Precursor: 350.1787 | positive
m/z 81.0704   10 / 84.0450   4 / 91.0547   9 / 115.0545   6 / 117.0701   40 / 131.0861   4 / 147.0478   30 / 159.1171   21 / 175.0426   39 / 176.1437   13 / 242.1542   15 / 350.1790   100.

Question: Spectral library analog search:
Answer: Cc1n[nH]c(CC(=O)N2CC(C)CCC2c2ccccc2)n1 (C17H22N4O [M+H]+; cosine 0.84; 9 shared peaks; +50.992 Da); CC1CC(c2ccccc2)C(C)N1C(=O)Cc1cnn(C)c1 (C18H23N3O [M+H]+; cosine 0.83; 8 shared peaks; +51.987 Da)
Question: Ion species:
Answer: [M+H]+
Question: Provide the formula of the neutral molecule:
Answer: C19H27NO3S
Question: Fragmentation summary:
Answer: 242.1542 C16H20NO+; 175.0426 C7H11O3S+; 159.1171 C12H15+; 147.0478 C6H11O2S+; 117.0701 C9H9+
Question: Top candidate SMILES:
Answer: CC1(C)CC(c2ccccc2)N(C(=O)CC2CCCS(=O)(=O)C2)C1
Question: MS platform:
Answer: Bruker timsTOF Pro 2
Question: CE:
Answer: stepped 20/40/60 eV
Question: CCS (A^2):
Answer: 180.9
